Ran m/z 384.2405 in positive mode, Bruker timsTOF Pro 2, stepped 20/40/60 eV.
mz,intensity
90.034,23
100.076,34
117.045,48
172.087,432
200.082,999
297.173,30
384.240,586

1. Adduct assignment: [M+H]+
2. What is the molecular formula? C21H29N5O2
3. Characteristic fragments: 100.076 = methylene-morpholinium
4. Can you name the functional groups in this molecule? amide; tertiary amine; benzene ring; piperidine; morpholine
5. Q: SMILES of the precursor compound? CCc1nc(-c2ccc(C(=O)N3CCCC(CN4CCOCC4)C3)cc2)n[nH]1
